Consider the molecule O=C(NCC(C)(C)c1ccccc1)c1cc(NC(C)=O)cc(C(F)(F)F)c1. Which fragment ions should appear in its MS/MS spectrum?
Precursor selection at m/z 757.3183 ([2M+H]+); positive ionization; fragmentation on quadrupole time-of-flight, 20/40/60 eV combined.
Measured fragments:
91.055 82
133.102 59
230.043 248 C10H7F3NO2+
247.069 232 C10H10F3N2O2+
379.163 999 C20H22F3N2O2+
Collision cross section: 263.9
